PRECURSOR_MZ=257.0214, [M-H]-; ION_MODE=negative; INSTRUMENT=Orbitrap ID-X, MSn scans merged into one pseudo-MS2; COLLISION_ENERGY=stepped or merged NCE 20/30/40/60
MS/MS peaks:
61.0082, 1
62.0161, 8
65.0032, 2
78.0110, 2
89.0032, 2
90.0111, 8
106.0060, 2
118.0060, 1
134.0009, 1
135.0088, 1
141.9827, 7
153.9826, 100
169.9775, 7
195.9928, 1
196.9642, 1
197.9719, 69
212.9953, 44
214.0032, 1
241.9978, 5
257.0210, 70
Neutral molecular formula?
C11H11ClO5
Chemical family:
Organoheterocyclic compounds > Benzopyrans > 2-benzopyrans
Molecular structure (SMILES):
COc1cc2c(c(O)c1Cl)C(=O)OC(C)C2O
Record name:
4-hydroxy-6-methoxy-7-chloromellein
